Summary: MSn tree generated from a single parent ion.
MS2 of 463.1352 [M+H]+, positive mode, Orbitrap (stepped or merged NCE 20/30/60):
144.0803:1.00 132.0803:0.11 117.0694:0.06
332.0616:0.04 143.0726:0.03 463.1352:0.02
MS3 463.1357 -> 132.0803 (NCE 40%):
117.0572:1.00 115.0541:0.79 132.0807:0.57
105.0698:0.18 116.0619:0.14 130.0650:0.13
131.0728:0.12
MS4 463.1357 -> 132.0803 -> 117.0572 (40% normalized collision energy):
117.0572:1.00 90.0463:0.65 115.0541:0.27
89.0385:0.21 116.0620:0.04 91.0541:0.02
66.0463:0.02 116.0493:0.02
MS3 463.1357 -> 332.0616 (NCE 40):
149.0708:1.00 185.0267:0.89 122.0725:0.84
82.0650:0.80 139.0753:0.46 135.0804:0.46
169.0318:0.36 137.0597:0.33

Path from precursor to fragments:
C22H27N2O5S2+ -(C13H17NO5S2)-> C9H10N+ -(CH3)-> C8H7N+
C22H27N2O5S2+ -(C9H9N)-> C13H18NO5S2+
{"formula": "C22H26N2O5S2", "smiles": "c1cc(OC)c(C)cc1S(=O)(=O)C1CS(=O)(=O)CC1NCCc1c[nH]c2ccccc12"}
